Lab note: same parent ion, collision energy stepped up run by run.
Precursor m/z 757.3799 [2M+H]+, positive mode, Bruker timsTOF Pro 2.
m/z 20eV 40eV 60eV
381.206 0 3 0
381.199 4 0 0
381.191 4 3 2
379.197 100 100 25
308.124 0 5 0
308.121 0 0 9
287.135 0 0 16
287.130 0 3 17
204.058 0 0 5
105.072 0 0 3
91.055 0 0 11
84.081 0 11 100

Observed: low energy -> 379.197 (C22H27N4S+) base peak; high energy -> 84.081 (C5H10N+) base peak.
Q: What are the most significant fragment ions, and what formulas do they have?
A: 379.197 C22H27N4S+; 91.055 C7H7+; 84.081 C5H10N+
Q: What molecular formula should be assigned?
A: C22H26N4S
Q: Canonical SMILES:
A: c1ccc(CCSc2nnc(CN3CCCC3)n2Cc2ccccc2)cc1
Q: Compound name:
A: 4-benzyl-3-[(2-phenylethyl)sulfanyl]-5-[(pyrrolidin-1-yl)methyl]-4H-1,2,4-triazole
